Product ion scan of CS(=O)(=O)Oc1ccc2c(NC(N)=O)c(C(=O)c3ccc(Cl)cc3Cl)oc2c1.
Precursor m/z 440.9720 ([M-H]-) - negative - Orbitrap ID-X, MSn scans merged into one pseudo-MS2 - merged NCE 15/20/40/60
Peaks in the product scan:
106.0422 3
163.0427 3
199.0189 15
226.0059 4
227.0137 7
247.0266 3
255.0083 7 C9H7N2O5S-
283.0030 100 C10H7N2O6S-
361.9877 60
